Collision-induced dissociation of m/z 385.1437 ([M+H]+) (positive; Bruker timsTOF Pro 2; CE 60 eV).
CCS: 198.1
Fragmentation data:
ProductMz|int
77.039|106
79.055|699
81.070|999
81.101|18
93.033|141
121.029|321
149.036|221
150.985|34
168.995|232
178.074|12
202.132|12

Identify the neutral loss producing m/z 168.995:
C10H20N2O3
Signature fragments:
77.039 = phenyl
Elemental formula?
C17H24N2O6S
Structure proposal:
COC1CCC(N(C)C(=O)CNS(=O)(=O)c2ccc(C(=O)O)cc2)CC1
Compound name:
4-({[(4-methoxycyclohexyl)(methyl)carbamoyl]methyl}sulfamoyl)benzoic acid
